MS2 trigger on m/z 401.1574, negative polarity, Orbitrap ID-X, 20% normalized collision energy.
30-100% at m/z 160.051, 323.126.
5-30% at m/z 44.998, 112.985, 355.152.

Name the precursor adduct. [M+HCOO]-
Possible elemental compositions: C17H20N6O3 (-1.4 ppm), C14H29FN2O3S2 (-3.3 ppm), C25H21FO (+4.4 ppm); 37 CHNOPSFCl formulas within 5 ppm
Q: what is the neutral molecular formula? C17H20N6O3
What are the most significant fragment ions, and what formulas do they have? 355.152 C17H19N6O3-; 323.126 C16H15N6O2-; 160.051 C8H6N3O-
Proposed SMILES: CCn1c(C2CC(OC)CN2C(=O)c2ccc3nccn3c2)n[nH]c1=O
